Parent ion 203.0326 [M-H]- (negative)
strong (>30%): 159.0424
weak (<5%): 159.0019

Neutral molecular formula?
C9H7F3O2
Which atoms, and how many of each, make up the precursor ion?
C9H6F3O2-
Determine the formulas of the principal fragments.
159.0424 C8H6F3-
Losses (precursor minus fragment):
CO2 (carbon dioxide) to 159.0424
Please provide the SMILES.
c1ccc(C(F)(F)F)cc1CC(=O)O
Name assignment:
3-(Trifluoromethyl)phenylacetic acid
Which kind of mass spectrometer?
Orbitrap ID-X
CE:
merged NCE 15/20/60
